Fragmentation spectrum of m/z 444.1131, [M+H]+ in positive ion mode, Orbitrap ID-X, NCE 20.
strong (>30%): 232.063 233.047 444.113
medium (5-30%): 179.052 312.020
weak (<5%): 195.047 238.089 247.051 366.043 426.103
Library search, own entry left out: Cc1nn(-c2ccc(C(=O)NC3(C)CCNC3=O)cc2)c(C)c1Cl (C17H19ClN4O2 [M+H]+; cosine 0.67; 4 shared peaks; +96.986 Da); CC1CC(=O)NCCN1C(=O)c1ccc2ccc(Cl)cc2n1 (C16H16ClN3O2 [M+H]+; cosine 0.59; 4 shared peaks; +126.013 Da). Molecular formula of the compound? C22H22ClN3O3S. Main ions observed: 312.020 C12H11ClN3O3S+; 233.047 C12H10ClN2O+; 232.063 C12H11ClN3+; 179.052 C10H11OS+. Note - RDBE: 13. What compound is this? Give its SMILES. c1cc(-c2ccc(=O)n(CCNS(=O)(=O)c3ccc4c(c3)CCCC4)n2)ccc1Cl.
